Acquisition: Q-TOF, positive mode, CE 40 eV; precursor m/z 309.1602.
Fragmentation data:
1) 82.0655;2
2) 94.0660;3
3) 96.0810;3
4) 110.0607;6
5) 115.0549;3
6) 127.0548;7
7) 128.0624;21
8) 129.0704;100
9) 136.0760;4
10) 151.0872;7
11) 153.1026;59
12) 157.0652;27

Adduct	[M+H]+
Formula	C19H20N2O2
Smiles	O=C(C1C2Cc3ccccc3C21)N1CCC(c2ncco2)CC1
